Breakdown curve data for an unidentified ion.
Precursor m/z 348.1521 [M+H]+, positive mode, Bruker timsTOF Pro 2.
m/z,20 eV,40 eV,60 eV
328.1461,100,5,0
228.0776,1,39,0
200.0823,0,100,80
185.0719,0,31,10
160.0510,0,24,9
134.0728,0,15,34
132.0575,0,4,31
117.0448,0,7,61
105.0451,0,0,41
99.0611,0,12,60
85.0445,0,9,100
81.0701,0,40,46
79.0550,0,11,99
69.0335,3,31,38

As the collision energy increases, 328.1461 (C18H19FN3O2+) gives way to 85.0445 (C5H6F+) as the dominant ion.
formula: C18H19F2N3O2
smiles: O=C(CC1CCCC1(F)F)Nc1cccc(-c2noc(C3CC3)n2)c1
name: N-[3-(5-cyclopropyl-1,2,4-oxadiazol-3-yl)phenyl]-2-(2,2-difluorocyclopentyl)acetamide
